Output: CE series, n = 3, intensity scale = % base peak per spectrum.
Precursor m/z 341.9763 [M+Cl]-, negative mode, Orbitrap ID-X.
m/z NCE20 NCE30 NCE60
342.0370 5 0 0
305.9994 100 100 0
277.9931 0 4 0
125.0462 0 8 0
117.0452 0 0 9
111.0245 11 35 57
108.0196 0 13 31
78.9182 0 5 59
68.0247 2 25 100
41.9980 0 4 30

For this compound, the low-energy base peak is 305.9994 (C11H9BrN5O-) and the high-energy base peak is 68.0247 (C2H2N3-).
1. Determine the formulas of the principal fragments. 305.9994 C11H9BrN5O-; 68.0247 C2H2N3-; 41.9980 CNO-
2. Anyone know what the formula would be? C11H10BrN5O
3. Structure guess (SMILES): O=C(Cn1cncn1)NN=Cc1cccc(Br)c1
4. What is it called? N'-(3-bromobenzylidene)-2-(1H-1,2,4-triazol-1-yl)acetohydrazide
